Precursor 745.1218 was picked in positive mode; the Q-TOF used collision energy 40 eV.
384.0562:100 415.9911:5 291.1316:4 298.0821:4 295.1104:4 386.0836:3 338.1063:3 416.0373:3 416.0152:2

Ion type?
[2M+Na]+
What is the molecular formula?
C15H15N5O2S2
How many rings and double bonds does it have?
11
